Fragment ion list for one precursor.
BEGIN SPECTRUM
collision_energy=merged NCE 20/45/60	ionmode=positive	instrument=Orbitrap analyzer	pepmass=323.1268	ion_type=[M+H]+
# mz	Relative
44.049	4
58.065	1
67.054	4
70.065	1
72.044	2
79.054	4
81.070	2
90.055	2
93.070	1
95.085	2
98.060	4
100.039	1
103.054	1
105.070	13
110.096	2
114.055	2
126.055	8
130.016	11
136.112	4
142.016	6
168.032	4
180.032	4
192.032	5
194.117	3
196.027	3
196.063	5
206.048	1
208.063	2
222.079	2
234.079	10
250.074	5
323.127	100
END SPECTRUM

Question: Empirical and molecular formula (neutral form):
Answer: C15H19ClN4O2
Question: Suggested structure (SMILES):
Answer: CN1CC2(CC3CCC(C2)N3c2ncc(Cl)cn2)OCC1=O
